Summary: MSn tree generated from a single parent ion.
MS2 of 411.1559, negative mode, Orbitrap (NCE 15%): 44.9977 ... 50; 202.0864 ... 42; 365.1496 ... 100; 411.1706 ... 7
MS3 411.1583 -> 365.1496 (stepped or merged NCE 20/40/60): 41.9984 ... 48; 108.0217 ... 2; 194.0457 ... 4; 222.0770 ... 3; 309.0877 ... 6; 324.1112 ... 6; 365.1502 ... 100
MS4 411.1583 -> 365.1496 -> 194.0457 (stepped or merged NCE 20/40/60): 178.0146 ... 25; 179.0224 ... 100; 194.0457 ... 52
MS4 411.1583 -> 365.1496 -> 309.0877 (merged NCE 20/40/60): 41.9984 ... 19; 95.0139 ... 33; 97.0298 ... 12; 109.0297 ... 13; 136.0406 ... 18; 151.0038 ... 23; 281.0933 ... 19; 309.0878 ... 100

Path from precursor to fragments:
C22H23N2O6- -(CH2O2)-> C21H21N2O4- -(C12H13N)-> C9H8NO4-
C22H23N2O6- -(CH2O2)-> C21H21N2O4- -(C4H8)-> C17H13N2O4-
Q: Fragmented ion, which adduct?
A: [M+HCOO]-
Q: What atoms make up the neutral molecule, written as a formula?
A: C21H22N2O4
Q: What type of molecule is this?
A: Organoheterocyclic compounds / Indoles and derivatives
Q: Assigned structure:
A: COc1cc2c(cc1C(=O)NCCc1c[nH]c3ccccc13)OCCCO2
